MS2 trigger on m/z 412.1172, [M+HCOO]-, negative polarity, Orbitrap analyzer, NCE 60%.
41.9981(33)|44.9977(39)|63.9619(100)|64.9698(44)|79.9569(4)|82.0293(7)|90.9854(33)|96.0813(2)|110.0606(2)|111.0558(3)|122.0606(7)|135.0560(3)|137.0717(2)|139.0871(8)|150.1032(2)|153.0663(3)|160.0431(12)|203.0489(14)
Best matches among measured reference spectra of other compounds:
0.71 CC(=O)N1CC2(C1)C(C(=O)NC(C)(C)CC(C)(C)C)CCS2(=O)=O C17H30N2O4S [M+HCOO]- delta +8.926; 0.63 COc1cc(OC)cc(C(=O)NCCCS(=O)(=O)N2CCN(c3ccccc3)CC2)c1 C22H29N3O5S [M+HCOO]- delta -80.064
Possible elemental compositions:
C10H24Cl2FN5O4 (+0.2 ppm), C9H15F6N7O2 (-0.4 ppm), C10H19F5N5O2P (-1.8 ppm), C16H21N3O5S (-3.3 ppm), C12H22F5N3S2 (+4.0 ppm); 53 CHNOPSFCl formulas within 5 ppm
Formula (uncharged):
C16H21N3O5S
Major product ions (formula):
203.0489 C7H11N2O3S-; 90.9854 C2H3O2S-; 64.9698 HO2S-; 63.9619 O2S-; 41.9981 CNO-
Proposed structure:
COc1ccc(CNC(=O)N2CC3(C2)C(C(N)=O)CCS3(=O)=O)cc1
